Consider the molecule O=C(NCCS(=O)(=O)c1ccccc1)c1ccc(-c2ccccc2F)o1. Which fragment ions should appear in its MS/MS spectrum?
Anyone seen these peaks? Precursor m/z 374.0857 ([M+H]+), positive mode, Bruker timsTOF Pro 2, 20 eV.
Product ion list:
>30%	189.035,374.087
5-30%	212.039,163.056,356.076
<5%	232.078
